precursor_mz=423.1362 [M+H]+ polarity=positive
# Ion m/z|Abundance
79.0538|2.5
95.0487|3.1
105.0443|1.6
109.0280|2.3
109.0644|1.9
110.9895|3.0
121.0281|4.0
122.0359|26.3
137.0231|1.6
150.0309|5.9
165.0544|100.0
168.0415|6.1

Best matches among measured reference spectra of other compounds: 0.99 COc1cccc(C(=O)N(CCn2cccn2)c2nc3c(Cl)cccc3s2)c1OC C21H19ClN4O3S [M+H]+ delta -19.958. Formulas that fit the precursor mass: C21H24FO6P (-1.3 ppm), C23H22N2O4S (-2.6 ppm), C13H27ClN2O11 (-3.3 ppm), C10H21F3N8O5S (-4.4 ppm), C19H32ClO2PS2 (+4.6 ppm); 115 CHNOPSFCl formulas within 5 ppm. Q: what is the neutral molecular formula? C23H22N2O4S. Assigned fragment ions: 165.0544 C9H9O3+; 150.0309 C8H6O3+; 122.0359 C7H6O2+; 121.0281 C7H5O2+; 95.0487 C6H7O+. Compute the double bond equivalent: 14. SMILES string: c1(C(=O)Nc2ccc3c(c2)N(C(=O)c2cccs2)CCC3)cccc(OC)c1OC. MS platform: Orbitrap ID-X. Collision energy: 60% (normalized).
